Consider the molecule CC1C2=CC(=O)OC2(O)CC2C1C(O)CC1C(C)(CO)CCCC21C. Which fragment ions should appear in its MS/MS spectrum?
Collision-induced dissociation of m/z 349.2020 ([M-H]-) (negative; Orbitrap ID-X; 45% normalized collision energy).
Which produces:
strong (>30%): 305.211 [C19H29O3-]
medium (5-30%): 121.066 [C8H9O-] 273.185 [C18H25O2-] 303.195 [C19H27O3-]
weak (<5%): 271.169 [C18H23O2-] 275.200 [C18H27O2-] 287.200 [C19H27O2-] 349.200 [C20H29O5-]
